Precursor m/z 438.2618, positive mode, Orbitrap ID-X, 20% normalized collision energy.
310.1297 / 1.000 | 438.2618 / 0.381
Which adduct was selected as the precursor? [M+H]+. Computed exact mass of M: 437.2539. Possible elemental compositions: C20H32FN7O3 (-1.2 ppm), C23H31N7O2 (+1.4 ppm), C15H32F5N7O2 (+1.7 ppm); 34 CHNOPSFCl formulas within 5 ppm. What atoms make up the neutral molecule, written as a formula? C23H31N7O2. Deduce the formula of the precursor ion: C23H32N7O2+. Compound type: Pyrazolylpyridines. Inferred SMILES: CCCN1CCN(C(=O)c2cnn(-c3cc(-c4nc(C(C)(C)C)no4)ccn3)c2C)CC1.
